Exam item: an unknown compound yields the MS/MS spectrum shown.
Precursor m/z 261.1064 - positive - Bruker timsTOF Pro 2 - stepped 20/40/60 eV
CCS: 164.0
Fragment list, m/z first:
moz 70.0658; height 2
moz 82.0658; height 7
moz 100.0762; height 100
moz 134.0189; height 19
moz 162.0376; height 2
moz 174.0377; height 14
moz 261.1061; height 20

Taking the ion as [M+H]+, the neutral mass is 261.1064 - 1.0073 = 260.0991 Da.
Note: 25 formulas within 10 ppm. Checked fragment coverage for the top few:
C11H17FN2O2S -1.4 ppm, 89%
C8H15F3N2O4 +2.8 ppm, 82%
C14H16N2OS +3.0 ppm, 100%
C10H16N2O6 -6.6 ppm, 76%
C6H12F4N6O -6.7 ppm, 76%
Top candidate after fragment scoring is C14H16N2OS at +3.0 ppm with RDBE 8.
Explained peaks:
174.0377 C10H8NS+, loss of C4H9NO
100.0762 C5H10NO+, loss of C9H7NS
82.0658 C5H8N+, loss of C9H9NOS
Conclusion: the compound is OC1CCN(Cc2nc(-c3ccccc3)cs2)C1, formula C14H16N2OS.
